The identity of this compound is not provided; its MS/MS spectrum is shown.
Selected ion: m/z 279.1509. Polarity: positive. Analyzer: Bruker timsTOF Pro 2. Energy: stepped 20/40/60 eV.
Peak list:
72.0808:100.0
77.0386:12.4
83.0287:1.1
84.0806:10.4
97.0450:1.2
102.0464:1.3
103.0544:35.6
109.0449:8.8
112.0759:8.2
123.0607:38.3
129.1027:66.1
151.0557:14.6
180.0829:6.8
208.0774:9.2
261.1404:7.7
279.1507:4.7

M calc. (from [M+H]+): 279.1509 - 1.0073 = 278.1436 Da
Filtering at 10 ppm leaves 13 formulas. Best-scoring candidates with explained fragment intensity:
C15H19FN2O2 +2.0 ppm, 100%
C15H22N2OS -6.0 ppm, 73%
C18H18N2O +6.1 ppm, 73%
C8H16F2N8O +7.6 ppm, 81%
The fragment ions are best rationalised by C15H19FN2O2 (delta +2.0 ppm, RDBE 7).
What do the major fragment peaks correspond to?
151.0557 C9H8FO+, loss of C6H12N2O
129.1027 C6H13N2O+, loss of C9H7FO
123.0607 C8H8F+, loss of C7H12N2O2
103.0544 C8H7+, loss of C7H13FN2O2
84.0806 C5H10N+, loss of C10H10FNO2
77.0386 C6H5+, loss of C9H15FN2O2; phenyl
72.0808 C4H10N+, loss of C11H10FNO2
This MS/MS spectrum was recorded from O=C(CCc1cccc(F)c1)NCC(=O)N1CCCC1, which has the formula C15H19FN2O2.
